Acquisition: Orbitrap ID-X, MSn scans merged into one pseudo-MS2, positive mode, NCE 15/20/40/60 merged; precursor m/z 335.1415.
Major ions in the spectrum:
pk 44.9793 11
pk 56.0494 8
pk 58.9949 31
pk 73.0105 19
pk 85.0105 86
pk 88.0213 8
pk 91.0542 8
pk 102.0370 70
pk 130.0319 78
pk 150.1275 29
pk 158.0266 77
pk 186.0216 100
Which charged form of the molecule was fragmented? [M+H]+
Neutral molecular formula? C17H22N2O3S
SMILES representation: CCCCc1ccc(NC(=O)CN2C(=O)CSC(C)C2=O)cc1
Title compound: N-(4-butylphenyl)-2-(2-methyl-3,5-dioxothiomorpholin-4-yl)acetamide
